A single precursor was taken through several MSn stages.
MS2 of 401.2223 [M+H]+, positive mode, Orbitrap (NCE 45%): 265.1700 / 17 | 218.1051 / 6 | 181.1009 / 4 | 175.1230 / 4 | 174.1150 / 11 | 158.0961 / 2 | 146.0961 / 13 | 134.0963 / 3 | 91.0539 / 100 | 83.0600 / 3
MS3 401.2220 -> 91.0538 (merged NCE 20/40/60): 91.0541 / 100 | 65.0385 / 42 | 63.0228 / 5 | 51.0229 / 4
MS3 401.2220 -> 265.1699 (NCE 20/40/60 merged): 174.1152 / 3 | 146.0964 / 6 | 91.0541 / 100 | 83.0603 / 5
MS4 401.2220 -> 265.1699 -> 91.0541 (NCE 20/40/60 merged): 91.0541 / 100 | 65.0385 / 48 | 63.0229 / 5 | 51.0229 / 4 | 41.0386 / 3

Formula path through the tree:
C26H29N2O2+ -(C19H22N2O2)-> C7H7+
C26H29N2O2+ -(C8H8O2)-> C18H21N2+ -(C11H14N2)-> C7H7+
1. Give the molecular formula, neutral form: C26H28N2O2
2. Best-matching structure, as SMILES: c1cccc(CN2CCN(Cc3ccccc3)C(C(=O)OCc3ccccc3)C2)c1
